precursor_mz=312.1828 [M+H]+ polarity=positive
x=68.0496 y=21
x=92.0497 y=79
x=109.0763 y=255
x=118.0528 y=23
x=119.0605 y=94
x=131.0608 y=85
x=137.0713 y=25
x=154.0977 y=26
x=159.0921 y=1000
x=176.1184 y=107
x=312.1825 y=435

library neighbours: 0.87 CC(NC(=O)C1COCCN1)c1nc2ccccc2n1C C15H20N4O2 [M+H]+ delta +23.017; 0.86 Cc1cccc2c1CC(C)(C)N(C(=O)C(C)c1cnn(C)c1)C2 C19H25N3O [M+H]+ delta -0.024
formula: C17H21N5O
groups: amide; benzene ring; imidazole; pyrazole
smiles: CCC(NC(=O)Cc1c(C)n[nH]c1C)c1nc2ccccc2[nH]1
instrument: Bruker timsTOF Pro 2
collision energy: 20/40/60 eV combined
ccs: 178.2
